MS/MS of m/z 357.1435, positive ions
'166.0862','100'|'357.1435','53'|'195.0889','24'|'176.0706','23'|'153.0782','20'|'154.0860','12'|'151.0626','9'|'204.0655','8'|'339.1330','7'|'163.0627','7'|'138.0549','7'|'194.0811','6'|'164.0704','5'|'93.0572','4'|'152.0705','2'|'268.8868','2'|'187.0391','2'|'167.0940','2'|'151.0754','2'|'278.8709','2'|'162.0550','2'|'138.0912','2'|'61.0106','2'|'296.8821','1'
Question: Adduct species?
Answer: [M+H]+
Question: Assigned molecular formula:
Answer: C19H20N2O5
Question: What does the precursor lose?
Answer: H2O (water) to 339.1330
Question: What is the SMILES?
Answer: COc1ccc(NC(=O)COc2cccc3c2CCNC3=O)c(OC)c1
Question: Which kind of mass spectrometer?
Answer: Orbitrap ID-X
Question: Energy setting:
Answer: NCE 30%
